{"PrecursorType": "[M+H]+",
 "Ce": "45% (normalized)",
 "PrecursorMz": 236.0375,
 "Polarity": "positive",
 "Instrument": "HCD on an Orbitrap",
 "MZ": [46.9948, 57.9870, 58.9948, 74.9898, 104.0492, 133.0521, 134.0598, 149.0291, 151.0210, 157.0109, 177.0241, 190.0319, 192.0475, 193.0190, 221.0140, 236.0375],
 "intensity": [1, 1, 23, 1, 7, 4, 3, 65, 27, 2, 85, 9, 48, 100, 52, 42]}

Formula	C11H9NO3S
Neutral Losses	CH3 (a methyl radical) to 221.0140, CO2 (carbon dioxide) to 192.0475, CH2O2 (formic acid (or H2O + CO)) to 190.0319
Smiles	COc1ccc(-c2ncc(C(=O)O)s2)cc1
